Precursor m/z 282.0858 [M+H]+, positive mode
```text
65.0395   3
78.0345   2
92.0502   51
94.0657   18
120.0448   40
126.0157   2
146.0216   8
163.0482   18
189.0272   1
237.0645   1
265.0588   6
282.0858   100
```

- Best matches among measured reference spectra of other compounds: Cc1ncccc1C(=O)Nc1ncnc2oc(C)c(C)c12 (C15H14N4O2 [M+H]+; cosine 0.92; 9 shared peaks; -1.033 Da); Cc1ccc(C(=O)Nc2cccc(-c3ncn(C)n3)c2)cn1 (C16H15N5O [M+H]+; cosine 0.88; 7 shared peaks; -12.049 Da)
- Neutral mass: 281.0776
- Which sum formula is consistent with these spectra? C13H10F3N3O
- Fragment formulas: 265.0588 C13H8F3N2O+; 163.0482 C6H6F3N2+; 146.0216 C6H3F3N+; 120.0448 C7H6NO+
- Common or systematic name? 2-methyl-N-[4-(trifluoromethyl)pyridin-2-yl]pyridine-3-carboxamide
- 2D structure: Cc1ncccc1C(=O)Nc1cc(C(F)(F)F)ccn1
- MS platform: Bruker timsTOF Pro 2
- Which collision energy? stepped 20/40/60 eV
